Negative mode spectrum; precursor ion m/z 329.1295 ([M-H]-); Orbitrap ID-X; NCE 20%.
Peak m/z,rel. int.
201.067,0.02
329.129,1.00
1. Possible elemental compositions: C21H18N2O2 (-0.2 ppm), C14H28Cl2O4 (+0.9 ppm), C18H22ClF3 (+1.7 ppm); 29 CHNOPSFCl formulas within 5 ppm
2. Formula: C21H18N2O2
3. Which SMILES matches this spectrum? c12ccccc1cccc2C(=O)Nc1ccc2c(c1)CCC(=O)N2C
